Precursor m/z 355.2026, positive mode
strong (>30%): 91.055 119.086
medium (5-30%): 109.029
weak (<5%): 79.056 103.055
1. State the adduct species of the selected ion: [M+H]+
2. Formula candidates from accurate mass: C15H32Cl2N4O (0.0 ppm), C21H26N2O3 (+2.8 ppm), C16H35ClN2S2 (+6.5 ppm), C14H23FN8O2 (+7.1 ppm); 44 CHNOPSFCl formulas within 10 ppm
3. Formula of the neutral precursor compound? C21H26N2O3
4. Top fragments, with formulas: 119.086 C9H11+, 109.029 C6H5O2+
5. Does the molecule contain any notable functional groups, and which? amide; benzene ring; piperidine; furan
6. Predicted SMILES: c1(C(=O)NC2CCN(C(=O)C(C)(C)c3ccccc3)CC2)ccoc1C
7. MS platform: Bruker timsTOF Pro 2
8. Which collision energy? 60 eV
9. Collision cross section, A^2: 185.1
